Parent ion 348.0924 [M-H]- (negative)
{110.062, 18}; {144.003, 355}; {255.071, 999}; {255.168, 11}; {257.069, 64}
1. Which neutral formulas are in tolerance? C12H14F3N5O4 (-0.3 ppm), C17H17ClFN3O2 (+1.0 ppm), C12H22F3NO3S2 (+1.0 ppm), C11H22Cl2FN3O4 (+7.3 ppm); 82 CHNOPSFCl formulas within 10 ppm
2. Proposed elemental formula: C17H17ClFN3O2
3. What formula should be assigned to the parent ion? C17H16ClFN3O2-
4. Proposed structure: O=C(Nc1ccc(F)c(Cl)c1)C1CCN(C(=O)c2ccc[nH]2)CC1
5. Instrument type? Bruker timsTOF Pro 2
6. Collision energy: 40 eV
7. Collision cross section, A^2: 181.0
